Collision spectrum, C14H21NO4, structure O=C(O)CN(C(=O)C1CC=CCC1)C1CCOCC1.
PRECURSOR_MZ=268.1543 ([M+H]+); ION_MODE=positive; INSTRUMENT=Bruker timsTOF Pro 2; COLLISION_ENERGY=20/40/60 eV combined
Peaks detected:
s (30-100%): m/z 81.070 [C6H9+] 160.097 [C7H14NO3+] 79.055 [C6H7+]
m (5-30%): m/z 88.040 [C3H6NO2+] 109.066 [C7H9O+] 268.155 [C14H22NO4+] 77.039 [C6H5+] 114.092 [C6H12NO+]
w (0-5%): m/z 85.065 [C5H9O+]
Collision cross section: 160.2
